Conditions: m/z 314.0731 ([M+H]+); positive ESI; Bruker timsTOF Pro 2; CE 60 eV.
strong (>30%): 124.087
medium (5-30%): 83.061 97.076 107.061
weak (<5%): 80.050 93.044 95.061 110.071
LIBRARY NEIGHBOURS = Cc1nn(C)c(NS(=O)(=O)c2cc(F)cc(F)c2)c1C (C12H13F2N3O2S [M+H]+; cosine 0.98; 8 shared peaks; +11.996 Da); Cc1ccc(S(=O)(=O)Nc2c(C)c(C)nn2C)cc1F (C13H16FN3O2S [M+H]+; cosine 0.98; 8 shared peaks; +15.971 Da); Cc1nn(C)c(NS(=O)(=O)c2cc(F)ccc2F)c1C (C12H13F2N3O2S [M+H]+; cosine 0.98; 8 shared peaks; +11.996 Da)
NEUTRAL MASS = 313.0652
CANDIDATE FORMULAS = C13H16ClN3O2S (+2.1 ppm), C11H9F6N3O (+2.7 ppm), C13H10F3N3O3 (-5.1 ppm), C10H16FNO7S (+8.5 ppm), C8H14ClF2N7S (-9.5 ppm); 64 CHNOPSFCl formulas within 10 ppm
FORMULA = C13H16ClN3O2S
FRAGMENTS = 124.087 C6H10N3+, 107.061 C6H7N2+, 97.076 C5H9N2+, 80.050 C5H6N+
RDBE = 7
SMILES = Cc1ccc(S(=O)(=O)Nc2c(C)c(C)nn2C)c(Cl)c1
